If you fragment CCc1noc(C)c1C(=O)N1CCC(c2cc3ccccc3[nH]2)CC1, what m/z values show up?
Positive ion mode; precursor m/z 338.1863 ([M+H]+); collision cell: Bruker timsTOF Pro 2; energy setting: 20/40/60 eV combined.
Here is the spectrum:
faint (up to 5%) | 82.0297, 221.1297, 227.1186
moderate (5 to 30%) | 68.0138, 201.1392
intense (over 30%) | 96.0450, 138.0555, 338.1871
